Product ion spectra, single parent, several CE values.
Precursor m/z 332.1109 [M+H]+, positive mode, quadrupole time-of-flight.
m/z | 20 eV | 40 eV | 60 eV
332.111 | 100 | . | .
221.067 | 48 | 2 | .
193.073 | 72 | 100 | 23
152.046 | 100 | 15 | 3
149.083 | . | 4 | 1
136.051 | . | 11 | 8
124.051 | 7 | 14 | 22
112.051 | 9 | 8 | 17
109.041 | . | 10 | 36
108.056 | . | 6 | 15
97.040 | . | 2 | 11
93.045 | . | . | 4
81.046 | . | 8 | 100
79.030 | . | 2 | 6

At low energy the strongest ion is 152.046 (C6H6N3O2+), but at high energy 81.046 (C4H5N2+) outgrows it.
Which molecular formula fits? C13H13N7O4
Any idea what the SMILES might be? Cn1c(=O)c2c(ncn2CC(=O)Nc2ccc(O)nn2)n(C)c1=O
